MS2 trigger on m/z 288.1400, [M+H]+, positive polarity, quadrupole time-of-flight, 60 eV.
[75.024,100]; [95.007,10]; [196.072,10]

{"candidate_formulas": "C10H18FN7S (-0.4 ppm), C17H18FNO2 (+2.0 ppm), C9H17N7O4 (-5.1 ppm), C20H17NO (+6.0 ppm); 23 CHNOPSFCl formulas within 10 ppm", "formula": "C17H18FNO2", "smiles": "OCc1ccc(CN2CCOc3cccc(F)c3C2)cc1"}
